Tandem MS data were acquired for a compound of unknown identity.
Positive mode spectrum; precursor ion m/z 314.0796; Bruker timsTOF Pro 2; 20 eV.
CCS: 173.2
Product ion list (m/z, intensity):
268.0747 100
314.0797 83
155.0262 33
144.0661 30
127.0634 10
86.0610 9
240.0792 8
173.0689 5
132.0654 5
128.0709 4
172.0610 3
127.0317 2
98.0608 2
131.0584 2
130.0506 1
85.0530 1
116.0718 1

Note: [M+H]+ assumed; M = 314.0796 - 1.0073 = 313.0723 Da.
Elemental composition C14H16ClNO5 (+2.0 ppm, RDBE 7), picked from 60 formulas within 10 ppm.
Consistent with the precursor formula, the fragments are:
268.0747 C13H15ClNO3+, loss of formic acid (or H2O + CO) (CH2O2)
240.0792 C12H15ClNO2+, loss of C2H2O3
173.0689 C7H11NO4+, loss of C7H6ClO
155.0262 C8H8ClO+, loss of C6H9NO4
144.0661 C6H10NO3+, loss of C8H7ClO2
127.0634 C6H9NO2+, loss of C8H8ClO3
86.0610 C4H8NO+, loss of C10H9ClO4
Output: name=4-[2-(4-chloro-3-methylphenoxy)acetyl]morpholine-2-carboxylic acid; formula=C14H16ClNO5; smiles=Cc1cc(OCC(=O)N2CCOC(C(=O)O)C2)ccc1Cl
